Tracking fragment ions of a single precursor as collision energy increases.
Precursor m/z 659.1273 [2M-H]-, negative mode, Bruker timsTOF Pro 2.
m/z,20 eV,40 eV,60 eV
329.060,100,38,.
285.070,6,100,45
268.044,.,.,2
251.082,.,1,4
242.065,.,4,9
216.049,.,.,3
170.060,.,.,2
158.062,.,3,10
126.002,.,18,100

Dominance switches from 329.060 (C16H13N2O4S-) to 126.002 (C5H4NOS-) across the collision energy range.
Which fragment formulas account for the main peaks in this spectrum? 329.060 C16H13N2O4S-; 285.070 C15H13N2O2S-; 126.002 C5H4NOS-. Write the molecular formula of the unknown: C16H14N2O4S. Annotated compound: 2-(5-carbamoylthiophene-2-carbonyl)-1,2,3,4-tetrahydroisoquinoline-3-carboxylic acid. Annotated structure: NC(=O)c1ccc(C(=O)N2Cc3ccccc3CC2C(=O)O)s1.
